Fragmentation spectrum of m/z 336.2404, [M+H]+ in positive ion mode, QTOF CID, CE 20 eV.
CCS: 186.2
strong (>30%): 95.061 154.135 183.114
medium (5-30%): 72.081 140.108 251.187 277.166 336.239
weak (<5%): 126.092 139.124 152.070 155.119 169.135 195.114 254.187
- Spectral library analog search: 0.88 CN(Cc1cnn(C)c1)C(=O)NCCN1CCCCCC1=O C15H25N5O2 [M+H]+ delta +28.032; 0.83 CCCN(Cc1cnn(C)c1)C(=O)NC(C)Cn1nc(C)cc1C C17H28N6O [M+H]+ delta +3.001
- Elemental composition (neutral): C17H29N5O2
- Assign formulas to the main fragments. 183.114 C9H15N2O2+; 154.135 C8H16N3+; 95.061 C5H7N2+
- Molecular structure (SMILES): CCCN(Cc1cnn(C)c1)C(=O)NC1CCC(C(=O)NC)CC1
